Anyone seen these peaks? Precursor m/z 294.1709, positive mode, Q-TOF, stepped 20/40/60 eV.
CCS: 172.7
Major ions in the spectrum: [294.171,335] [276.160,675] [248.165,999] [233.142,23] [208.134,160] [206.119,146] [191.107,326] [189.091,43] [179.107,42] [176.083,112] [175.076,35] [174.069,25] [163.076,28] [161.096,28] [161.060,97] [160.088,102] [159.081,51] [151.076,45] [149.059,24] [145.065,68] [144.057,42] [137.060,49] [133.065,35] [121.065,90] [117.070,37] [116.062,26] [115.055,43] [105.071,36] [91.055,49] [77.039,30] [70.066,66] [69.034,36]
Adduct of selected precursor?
[M+H]+
Suggest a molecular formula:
C16H23NO4
Putative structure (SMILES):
COc1cc(OC)cc(C2CCN(C(=O)C(C)(C)O)C2)c1
